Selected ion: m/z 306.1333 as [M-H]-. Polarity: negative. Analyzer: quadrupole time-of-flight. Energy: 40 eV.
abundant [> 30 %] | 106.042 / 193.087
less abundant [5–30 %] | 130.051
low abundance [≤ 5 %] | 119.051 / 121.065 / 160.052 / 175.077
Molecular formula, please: C16H21NO5
Structure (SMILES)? OC(=O)C1COCCN1C(=O)CCCc1ccc(OC)cc1
